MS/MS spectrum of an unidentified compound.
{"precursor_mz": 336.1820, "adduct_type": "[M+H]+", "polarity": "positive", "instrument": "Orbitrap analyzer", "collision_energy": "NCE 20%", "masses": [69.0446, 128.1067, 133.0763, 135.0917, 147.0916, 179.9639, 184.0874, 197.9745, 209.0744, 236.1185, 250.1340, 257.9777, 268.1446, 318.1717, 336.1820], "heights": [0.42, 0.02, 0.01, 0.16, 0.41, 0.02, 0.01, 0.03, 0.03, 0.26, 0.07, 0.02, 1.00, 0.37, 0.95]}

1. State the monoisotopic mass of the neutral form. 335.1746
2. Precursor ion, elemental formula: C19H22N5O+
3. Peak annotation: 318.1717 C19H20N5+; 268.1446 C16H18N3O+; 250.1340 C16H16N3+; 236.1185 C15H14N3+; 147.0916 C9H11N2+; 135.0917 C8H11N2+; 69.0446 C3H5N2+
4. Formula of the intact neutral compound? C19H21N5O
5. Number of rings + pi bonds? 12
6. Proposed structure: OC(c1ncc[nH]1)C1CCN(c2cnc(-c3ccccc3)cn2)CC1
